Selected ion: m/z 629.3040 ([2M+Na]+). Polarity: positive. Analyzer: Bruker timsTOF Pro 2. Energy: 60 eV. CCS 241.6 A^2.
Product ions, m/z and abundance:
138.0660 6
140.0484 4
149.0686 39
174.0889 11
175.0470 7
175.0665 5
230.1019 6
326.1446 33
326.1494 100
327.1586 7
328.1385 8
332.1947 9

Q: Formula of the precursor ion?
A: C32H42N6NaO6+
Q: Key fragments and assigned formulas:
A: 174.0889 C9H13NNaO+, 149.0686 C6H10N2NaO+, 138.0660 C6H8N3O+
Q: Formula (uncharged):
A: C16H21N3O3
Q: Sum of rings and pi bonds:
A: 8
Q: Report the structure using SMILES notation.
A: CCOc1ccccc1CNC(=O)NCc1cc(CC)no1
